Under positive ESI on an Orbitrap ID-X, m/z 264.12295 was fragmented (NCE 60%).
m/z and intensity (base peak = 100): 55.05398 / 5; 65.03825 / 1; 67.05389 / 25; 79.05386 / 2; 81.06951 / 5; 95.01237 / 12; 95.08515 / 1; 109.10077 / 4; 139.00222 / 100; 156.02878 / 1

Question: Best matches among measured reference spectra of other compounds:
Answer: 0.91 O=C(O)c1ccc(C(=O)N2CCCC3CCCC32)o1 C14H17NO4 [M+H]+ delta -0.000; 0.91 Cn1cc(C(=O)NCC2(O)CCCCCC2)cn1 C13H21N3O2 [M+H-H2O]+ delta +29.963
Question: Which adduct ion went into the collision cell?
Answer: [M+H]+
Question: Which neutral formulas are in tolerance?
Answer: C14H17NO4 (-0.3 ppm), C7H17N7O2S (-2.9 ppm), C9H18ClN5O2 (+2.9 ppm), C11H18FNO5 (-4.7 ppm), C15H18FNS (+4.8 ppm); 9 CHNOPSFCl formulas within 5 ppm
Question: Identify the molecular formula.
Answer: C14H17NO4
Question: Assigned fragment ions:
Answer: 139.00222 C6H3O4+; 95.01237 C5H3O2+; 81.06951 C6H9+; 67.05389 C5H7+; 55.05398 C4H7+
Question: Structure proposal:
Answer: c1cc(C(=O)N2CC3CCCCC3C2)oc1C(=O)O
